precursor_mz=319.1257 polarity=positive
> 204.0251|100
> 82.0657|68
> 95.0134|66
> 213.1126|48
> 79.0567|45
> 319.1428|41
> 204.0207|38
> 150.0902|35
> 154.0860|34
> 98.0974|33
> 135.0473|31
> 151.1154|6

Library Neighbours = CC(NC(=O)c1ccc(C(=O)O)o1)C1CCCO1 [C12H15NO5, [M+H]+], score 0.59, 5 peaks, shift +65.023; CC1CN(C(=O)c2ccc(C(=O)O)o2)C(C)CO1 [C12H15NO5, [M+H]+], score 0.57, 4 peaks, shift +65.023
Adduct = [M+H]+
Candidate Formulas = C14H17F3N2O3 (-2.2 ppm), C10H23ClN2O7 (-3.0 ppm), C14H20ClF5 (+3.3 ppm), C11H18F4N2O4 (-5.8 ppm), C15H15F5N2 (+9.1 ppm); 56 CHNOPSFCl formulas within 10 ppm
Formula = C14H17F3N2O3
Rdbe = 6
Smiles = CC(NC(=O)c1ccoc1)C(=O)N1CCCC(C(F)(F)F)C1
Instrument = Bruker timsTOF Pro 2
Collision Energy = 40 eV
Ccs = 228.2
